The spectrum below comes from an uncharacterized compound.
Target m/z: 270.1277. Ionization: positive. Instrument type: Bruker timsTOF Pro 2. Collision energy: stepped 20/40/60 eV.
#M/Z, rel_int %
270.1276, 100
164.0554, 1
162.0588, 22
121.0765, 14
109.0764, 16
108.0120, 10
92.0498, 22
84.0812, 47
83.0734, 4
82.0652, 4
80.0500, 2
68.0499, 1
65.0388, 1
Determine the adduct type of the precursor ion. [M+H]+
Write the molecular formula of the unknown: C12H19N3O2S
What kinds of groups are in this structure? secondary amine; sulfonamide; pyridine; piperidine
Structure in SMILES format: c1ccc(CNC2CCN(S(C)(=O)=O)CC2)nc1
Name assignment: 1-methanesulfonyl-N-[(pyridin-2-yl)methyl]piperidin-4-amine
